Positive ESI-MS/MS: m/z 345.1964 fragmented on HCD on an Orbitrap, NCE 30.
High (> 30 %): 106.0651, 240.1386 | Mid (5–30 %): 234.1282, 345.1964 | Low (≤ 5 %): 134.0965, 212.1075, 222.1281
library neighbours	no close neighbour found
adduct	[M+H]+
candidate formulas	C23H24N2O (+0.8 ppm), C10H23F3N8O2 (-1.4 ppm), C21H29O2P (-4.0 ppm), C22H29ClO (-4.6 ppm); 19 CHNOPSFCl formulas within 5 ppm
formula	C23H24N2O
rdbe	13
groups	ketone, benzene ring, pyridine
smiles	CC(CCc1ccccn1)(CCc1ccccn1)C(=O)c1ccccc1
